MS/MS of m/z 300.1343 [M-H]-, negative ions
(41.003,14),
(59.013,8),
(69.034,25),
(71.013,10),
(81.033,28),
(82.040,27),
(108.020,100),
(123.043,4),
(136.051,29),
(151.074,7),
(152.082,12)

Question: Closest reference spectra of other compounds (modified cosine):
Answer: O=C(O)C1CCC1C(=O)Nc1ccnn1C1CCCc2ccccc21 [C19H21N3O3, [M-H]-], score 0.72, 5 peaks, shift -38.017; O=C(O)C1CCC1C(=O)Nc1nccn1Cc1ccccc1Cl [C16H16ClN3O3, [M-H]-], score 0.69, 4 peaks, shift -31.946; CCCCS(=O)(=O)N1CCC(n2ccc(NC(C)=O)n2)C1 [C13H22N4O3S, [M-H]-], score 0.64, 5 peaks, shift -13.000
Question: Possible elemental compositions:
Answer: C8H23N5O5S (-1.4 ppm), C16H19N3O3 (-3.5 ppm), C10H24ClN3O5 (+3.7 ppm), C9H24N3O6P (+4.3 ppm), C8H21ClFN7O2 (-4.5 ppm); 15 CHNOPSFCl formulas within 5 ppm
Question: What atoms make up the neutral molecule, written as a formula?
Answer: C16H19N3O3
Question: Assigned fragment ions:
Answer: 136.051 C6H6N3O-; 108.020 C4H2N3O-; 82.040 C3H4N3-; 81.033 C3H3N3-; 69.034 C4H5O-
Question: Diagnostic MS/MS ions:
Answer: 59.013 = acetate or sugar cross-ring ion
Question: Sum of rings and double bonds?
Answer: 9
Question: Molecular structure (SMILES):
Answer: Cc1ccccc1Cn1ccc(NC(=O)CCCC(=O)O)n1
Question: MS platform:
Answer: Orbitrap ID-X
Question: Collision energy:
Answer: NCE 60
